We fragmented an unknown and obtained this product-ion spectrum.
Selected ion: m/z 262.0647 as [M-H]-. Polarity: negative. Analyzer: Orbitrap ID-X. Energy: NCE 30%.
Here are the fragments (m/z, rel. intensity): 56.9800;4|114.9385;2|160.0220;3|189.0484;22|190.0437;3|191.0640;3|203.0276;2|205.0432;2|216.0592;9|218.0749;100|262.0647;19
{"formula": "C12H13N3O2S", "smiles": "s1c2c(c3c(NCC(=O)O)ncnc13)CCCC2"}
